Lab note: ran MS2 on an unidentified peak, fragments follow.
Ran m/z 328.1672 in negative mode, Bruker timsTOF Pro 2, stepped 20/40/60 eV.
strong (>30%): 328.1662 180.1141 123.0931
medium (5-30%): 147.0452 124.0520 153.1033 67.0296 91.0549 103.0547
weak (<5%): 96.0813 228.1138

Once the [M-H]- adduct is accounted for, M = 328.1672 + 1.0073 = 329.1745 Da.
Formula: C18H23N3O3, +1.6 ppm, RDBE 9 (one of 35 candidates at 10 ppm).
Taking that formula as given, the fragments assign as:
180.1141 C9H14N3O-, loss of C9H8O2
153.1033 C8H13N2O-, loss of C10H9NO2
147.0452 C9H7O2-, loss of C9H15N3O
124.0520 C5H6N3O-, loss of C13H16O2
123.0931 C7H11N2-, loss of C11H11NO3
91.0549 C7H7-, loss of C11H15N3O3
67.0296 C3H3N2-, loss of C15H19NO3
These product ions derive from CN(C(=O)c1cnn(C(C)(C)C)c1)C(Cc1ccccc1)C(=O)O, molecular formula C18H23N3O3.
